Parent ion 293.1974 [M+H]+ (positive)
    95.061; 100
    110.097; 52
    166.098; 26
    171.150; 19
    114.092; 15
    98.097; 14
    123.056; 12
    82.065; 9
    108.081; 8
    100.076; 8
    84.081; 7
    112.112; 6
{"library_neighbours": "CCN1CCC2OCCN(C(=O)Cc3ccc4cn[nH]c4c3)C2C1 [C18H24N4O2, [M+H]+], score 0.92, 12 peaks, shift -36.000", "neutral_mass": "292.1899", "formula": "C15H24N4O2", "fragments": "171.150 C9H19N2O+; 166.098 C8H12N3O+; 123.056 C6H7N2O+; 114.092 C6H12NO+; 110.097 C7H12N+; 98.097 C6H12N+; 95.061 C5H7N2+; 82.065 C5H8N+", "diagnostic_ions": "100.076 = methylene-morpholinium, 84.081 = tetrahydropyridinium (piperidine type)", "smiles": "N1(CC)CCC2C(C1)OCCN2C(=O)Cc1cnn(C)c1", "instrument": "Bruker timsTOF Pro 2", "collision_energy": "40 eV", "ccs": "171.3"}
